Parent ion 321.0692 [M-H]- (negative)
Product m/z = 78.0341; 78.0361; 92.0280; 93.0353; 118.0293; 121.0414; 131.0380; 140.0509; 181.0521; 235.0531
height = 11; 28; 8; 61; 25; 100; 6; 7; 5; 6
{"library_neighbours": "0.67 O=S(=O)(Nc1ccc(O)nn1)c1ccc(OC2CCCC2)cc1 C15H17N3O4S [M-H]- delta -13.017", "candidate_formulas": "C15H12F2N2O4 (-0.1 ppm), C12H19ClN2O4S (+3.3 ppm), C16H19O3PS (-8.6 ppm); 89 CHNOPSFCl formulas within 10 ppm", "formula": "C15H12F2N2O4", "name": "5-({[2-(difluoromethoxy)phenyl]methyl}carbamoyl)pyridine-2-carboxylic acid", "smiles": "O=C(NCc1ccccc1OC(F)F)c1ccc(C(=O)O)nc1", "instrument": "Bruker timsTOF Pro 2", "collision_energy": "60 eV", "ccs": "168.0"}
